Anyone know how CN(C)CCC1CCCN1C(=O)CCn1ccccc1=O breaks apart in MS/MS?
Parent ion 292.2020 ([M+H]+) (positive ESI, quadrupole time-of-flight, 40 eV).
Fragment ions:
**Intense** 152.108,124.076
**Moderate** 70.065
**Faint** 96.045,197.165,98.096
